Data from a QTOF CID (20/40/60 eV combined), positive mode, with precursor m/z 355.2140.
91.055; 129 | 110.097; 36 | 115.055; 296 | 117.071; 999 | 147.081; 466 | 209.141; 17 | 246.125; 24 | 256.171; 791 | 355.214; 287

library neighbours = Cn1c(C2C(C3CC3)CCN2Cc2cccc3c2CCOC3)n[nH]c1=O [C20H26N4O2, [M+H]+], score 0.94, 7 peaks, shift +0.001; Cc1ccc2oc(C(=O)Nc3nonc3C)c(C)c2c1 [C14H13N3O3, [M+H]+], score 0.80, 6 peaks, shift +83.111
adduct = [M+H]+
neutral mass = 354.2056
candidate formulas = C14H32Cl2N6 (+0.5 ppm), C10H27FN10OS (-1.9 ppm), C20H26N4O2 (+3.2 ppm); 37 CHNOPSFCl formulas within 10 ppm
formula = C20H26N4O2
fragments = 256.171 C17H22NO+; 147.081 C10H11O+; 117.071 C9H9+
diagnostic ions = 91.055 = benzyl/tropylium
smiles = Cn1c(C2C(C3CC3)CCN2Cc2ccc3c(c2)COCC3)n[nH]c1=O
